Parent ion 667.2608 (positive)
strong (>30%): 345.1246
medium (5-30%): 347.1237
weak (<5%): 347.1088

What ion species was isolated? [2M+Na]+. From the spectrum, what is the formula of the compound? C16H22N2O3S. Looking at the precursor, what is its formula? C32H44N4NaO6S2+. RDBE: 7. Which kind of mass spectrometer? Bruker timsTOF Pro 2. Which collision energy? 20 eV. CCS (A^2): 251.1.
